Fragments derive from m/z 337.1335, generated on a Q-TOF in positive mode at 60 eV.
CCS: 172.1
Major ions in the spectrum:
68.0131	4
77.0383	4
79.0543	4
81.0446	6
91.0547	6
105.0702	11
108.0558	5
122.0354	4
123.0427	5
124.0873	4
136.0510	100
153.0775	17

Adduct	[M+H]+
Precursor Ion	C15H21N4O3S+
Formula	C15H20N4O3S
Rdbe	8
Name	4-(2,5-dimethylbenzenesulfonamido)-3-(propan-2-yl)-1H-pyrazole-5-carboxamide
Smiles	Cc1ccc(C)c(S(=O)(=O)Nc2c(C(C)C)n[nH]c2C(N)=O)c1
